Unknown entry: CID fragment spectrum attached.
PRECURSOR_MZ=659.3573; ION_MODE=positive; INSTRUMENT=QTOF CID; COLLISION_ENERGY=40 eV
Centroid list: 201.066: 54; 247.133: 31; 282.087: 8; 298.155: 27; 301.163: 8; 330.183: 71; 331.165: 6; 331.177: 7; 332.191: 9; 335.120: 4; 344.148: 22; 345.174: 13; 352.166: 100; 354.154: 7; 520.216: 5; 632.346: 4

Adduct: [2M+H]+. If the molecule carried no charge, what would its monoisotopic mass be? 329.1739. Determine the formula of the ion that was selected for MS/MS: C36H47N6O6+. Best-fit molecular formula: C18H23N3O3. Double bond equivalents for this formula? 9. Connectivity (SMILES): COC1CCCN(C(=O)c2ccccc2Oc2cnn(C)c2)CC1.
